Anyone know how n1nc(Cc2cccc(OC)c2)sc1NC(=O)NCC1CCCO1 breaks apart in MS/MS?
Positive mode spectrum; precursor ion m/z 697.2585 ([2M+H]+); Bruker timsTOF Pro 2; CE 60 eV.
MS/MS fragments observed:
85.065 [16] = C5H9O+ / 102.092 [63] = C5H12NO+ / 128.071 [5] = C6H10NO2+ / 248.049 [100] = C11H10N3O2S+
